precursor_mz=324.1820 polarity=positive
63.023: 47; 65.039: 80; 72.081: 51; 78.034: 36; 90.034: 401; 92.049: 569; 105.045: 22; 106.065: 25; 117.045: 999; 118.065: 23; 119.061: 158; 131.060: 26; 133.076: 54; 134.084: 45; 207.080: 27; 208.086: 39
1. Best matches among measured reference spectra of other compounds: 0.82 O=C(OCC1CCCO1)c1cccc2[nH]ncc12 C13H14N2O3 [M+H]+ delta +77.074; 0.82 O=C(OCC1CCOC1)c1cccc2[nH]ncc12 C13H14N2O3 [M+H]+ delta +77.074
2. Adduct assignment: [M+H]+
3. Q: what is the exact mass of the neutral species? 323.1746
4. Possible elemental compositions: C18H21N5O (+0.4 ppm), C17H26ClN3O (-5.3 ppm), C13H27FN3O3P (-8.3 ppm); 21 CHNOPSFCl formulas within 10 ppm
5. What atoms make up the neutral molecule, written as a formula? C18H21N5O
6. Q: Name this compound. 5-cyano-N-[2-(dimethylamino)ethyl]-6-methyl-N-[(pyridin-2-yl)methyl]pyridine-2-carboxamide
7. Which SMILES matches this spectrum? Cc1nc(C(=O)N(CCN(C)C)Cc2ccccn2)ccc1C#N
8. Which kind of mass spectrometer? Bruker timsTOF Pro 2
9. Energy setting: 60 eV
10. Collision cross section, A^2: 176.4
